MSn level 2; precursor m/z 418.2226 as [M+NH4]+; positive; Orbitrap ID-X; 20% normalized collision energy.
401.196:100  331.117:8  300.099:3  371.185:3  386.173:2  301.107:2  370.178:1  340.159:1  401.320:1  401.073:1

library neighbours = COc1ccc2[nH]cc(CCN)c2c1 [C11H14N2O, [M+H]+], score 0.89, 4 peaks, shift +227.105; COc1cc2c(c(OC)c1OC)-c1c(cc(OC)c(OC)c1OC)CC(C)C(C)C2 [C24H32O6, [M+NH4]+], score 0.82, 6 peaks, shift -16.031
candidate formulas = C23H28O6 (+0.5 ppm), C16H25F5N4O2 (-2.5 ppm), C15H26FN8O2P (-3.2 ppm), C24H29FO2S (+3.9 ppm); 50 CHNOPSFCl formulas within 5 ppm
formula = C23H28O6
fragments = 401.196 C23H29O6+; 331.117 C18H19O6+
class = Phenylpropanoids and polyketides > Tannins > Hydrolyzable tannins
np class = Shikimates and Phenylpropanoids / Lignans
smiles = C1Oc2cc3c(c(OC)c2O1)-c1c(cc(OC)c(OC)c1OC)CC(C)C(C)C3
name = Schisandrin B
